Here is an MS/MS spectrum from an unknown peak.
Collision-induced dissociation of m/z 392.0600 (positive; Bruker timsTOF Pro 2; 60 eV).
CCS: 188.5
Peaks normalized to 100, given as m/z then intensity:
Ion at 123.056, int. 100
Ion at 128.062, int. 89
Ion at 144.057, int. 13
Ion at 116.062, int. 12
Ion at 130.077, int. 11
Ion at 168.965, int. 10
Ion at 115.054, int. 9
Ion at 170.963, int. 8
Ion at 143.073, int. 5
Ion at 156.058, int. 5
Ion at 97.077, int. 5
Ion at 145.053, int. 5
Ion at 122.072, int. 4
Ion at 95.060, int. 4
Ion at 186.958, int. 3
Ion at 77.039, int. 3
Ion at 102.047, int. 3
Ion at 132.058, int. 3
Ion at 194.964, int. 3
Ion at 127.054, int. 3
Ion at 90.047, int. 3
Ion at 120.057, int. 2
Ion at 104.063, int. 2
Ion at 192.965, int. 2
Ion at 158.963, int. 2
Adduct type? [M+H]+. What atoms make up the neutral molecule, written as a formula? C17H18BrN3O3. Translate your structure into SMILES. C1(c2ccc(Br)cc2)CN(C(=O)c2cc(C)nn2C)CC1C(=O)O.
